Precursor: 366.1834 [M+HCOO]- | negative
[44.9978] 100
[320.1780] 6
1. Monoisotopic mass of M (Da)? 321.1853
2. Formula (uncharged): C17H24FN3O2
3. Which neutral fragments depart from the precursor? CH2O2 (formic acid from the adduct) to 320.1780
4. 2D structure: CC(=O)N1CCC(CN(C)C(=O)NCc2ccc(F)c(C)c2)C1
5. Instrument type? Orbitrap ID-X
6. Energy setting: merged NCE 15/20/60
